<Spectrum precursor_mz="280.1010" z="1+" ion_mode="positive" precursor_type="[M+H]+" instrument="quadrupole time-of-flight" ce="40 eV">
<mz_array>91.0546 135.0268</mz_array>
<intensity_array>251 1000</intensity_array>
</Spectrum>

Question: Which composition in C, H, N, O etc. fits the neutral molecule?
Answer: C14H17NO3S
Question: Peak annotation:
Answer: 135.0268 C8H7S+, 91.0546 C7H7+
Question: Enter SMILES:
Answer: N(C(=O)C1Cc2ccccc2S1)C(C)C(=O)OCC
